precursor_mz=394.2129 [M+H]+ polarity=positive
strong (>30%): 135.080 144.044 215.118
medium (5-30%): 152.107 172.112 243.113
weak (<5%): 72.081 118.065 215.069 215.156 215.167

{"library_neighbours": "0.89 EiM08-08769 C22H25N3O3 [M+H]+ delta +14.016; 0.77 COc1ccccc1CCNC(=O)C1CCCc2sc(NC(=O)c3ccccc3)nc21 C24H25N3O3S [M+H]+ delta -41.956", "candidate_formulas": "C10H26F3N9O4 (-0.9 ppm), C23H27N3O3 (+1.0 ppm), C15H28F5N3O3 (+1.4 ppm), C11H27F4N9S (+2.5 ppm), C15H31F4N3O2S (-4.3 ppm); 33 CHNOPSFCl formulas within 5 ppm", "formula": "C23H27N3O3", "fragments": "215.118 C13H15N2O+; 144.044 C9H6NO+; 135.080 C9H11O+", "smiles": "COc1ccc(CCNC(=O)C(NC(=O)c2cc3ccccc3[nH]2)C(C)C)cc1", "name": "EiM08-08651", "instrument": "Orbitrap ID-X", "collision_energy": "NCE 30%"}
